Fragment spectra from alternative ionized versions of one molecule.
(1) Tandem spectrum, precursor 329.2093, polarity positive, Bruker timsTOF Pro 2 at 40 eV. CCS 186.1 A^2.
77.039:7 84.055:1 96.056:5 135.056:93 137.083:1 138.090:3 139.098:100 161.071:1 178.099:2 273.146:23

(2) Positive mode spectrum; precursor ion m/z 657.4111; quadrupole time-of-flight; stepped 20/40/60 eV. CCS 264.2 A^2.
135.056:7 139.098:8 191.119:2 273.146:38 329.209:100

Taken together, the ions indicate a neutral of 328.2020 from 329.2093 as [M+H]+, 328.2019 from 657.4111 as [2M+H]+.
What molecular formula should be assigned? C17H24N6O
Formula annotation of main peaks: from the [2M+H]+ precursor, 329.209 C17H25N6O+, 273.146 C13H17N6O+, 139.098 C6H11N4+, 135.056 C7H7N2O+
Elucidated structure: Cc1nnc2n1CCN(C(=O)c1cc(C3CC3)nn1C(C)(C)C)C2
Common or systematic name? 1-tert-butyl-3-cyclopropyl-5-{3-methyl-5H,6H,7H,8H-[1,2,4]triazolo[4,3-a]pyrazine-7-carbonyl}-1H-pyrazole
